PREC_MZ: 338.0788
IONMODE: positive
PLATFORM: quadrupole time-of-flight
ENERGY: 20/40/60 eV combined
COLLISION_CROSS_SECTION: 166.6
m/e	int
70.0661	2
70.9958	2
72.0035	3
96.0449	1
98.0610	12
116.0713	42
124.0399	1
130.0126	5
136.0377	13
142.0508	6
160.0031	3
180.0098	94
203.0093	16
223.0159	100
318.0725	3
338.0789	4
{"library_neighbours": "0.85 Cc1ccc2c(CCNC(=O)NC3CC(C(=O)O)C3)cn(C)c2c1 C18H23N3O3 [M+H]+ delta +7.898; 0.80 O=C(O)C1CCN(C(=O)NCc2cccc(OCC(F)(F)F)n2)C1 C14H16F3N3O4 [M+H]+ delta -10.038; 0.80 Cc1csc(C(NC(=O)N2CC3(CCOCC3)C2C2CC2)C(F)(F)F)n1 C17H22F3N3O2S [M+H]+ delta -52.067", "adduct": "[M+H]+", "neutral_mass": "337.0708", "formula": "C12H14F3N3O3S", "diagnostic_ions": "70.0661 = pyrrolinium (proline/pyrrolidine immonium)", "smiles": "Cc1csc(C(NC(=O)N2CCC(C(=O)O)C2)C(F)(F)F)n1"}
